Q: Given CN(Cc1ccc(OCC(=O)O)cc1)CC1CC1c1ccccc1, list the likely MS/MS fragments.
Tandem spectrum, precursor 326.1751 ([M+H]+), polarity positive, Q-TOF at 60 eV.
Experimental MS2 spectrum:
+++, 30-100%:
107.050
++, 5-30%:
77.040, 91.055
+, 0-5%:
115.055, 116.063, 129.070, 131.086, 165.055
